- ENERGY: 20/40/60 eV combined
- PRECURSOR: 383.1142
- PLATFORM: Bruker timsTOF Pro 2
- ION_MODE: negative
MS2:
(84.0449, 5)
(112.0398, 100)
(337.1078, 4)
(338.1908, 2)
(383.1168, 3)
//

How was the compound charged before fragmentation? [M+HCOO]-
Theoretical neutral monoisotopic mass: 338.1146
What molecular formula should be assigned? C15H19ClN4O3
How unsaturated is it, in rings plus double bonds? 8
Which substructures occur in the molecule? amide; lactam; aryl chloride
SMILES: C1C(C(=O)NC)CC(=O)N1C1CN(C(=O)c2cc(Cl)cn2C)C1
